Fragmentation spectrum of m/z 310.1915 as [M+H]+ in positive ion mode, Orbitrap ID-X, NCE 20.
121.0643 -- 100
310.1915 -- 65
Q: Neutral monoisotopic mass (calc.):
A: 309.1841
Q: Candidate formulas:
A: C19H23N3O (+0.4 ppm), C11H25ClFN7 (-0.6 ppm), C14H23F4N3 (+4.6 ppm), C17H28NO2P (-5.0 ppm); 7 CHNOPSFCl formulas within 5 ppm
Q: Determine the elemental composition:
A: C19H23N3O
Q: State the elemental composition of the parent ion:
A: C19H24N3O+
Q: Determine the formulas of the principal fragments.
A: 121.0643 C8H9O+
Q: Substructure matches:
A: methoxy, benzene ring, imidazole
Q: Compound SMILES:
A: CCCCn1c(NCc2ccc(OC)cc2)nc2ccccc21
